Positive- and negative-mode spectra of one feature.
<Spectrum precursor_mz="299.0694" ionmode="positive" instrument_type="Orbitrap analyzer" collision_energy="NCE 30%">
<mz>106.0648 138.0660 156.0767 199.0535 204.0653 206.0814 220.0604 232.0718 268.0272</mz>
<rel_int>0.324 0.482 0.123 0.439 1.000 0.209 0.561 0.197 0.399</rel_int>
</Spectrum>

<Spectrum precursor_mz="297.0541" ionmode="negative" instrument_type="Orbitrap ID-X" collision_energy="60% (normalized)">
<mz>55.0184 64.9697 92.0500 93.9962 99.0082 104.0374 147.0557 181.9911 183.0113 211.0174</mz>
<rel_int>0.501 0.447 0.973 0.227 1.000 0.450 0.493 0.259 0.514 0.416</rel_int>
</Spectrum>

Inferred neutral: 298.0621 from 299.0694 as [M+H]+; 298.0614 from 297.0541 as [M-H]-
{"formula": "C12H14N2O5S", "fragments": "from the [M+H]+ precursor, 268.0272 C11H10NO5S+, 206.0814 C11H12NO3+, 204.0653 C11H10NO3+, 199.0535 C8H11N2O2S+, 106.0648 C7H8N+", "smiles": "CNS(=O)(=O)c1ccc(N2CC(C(=O)O)CC2=O)cc1"}
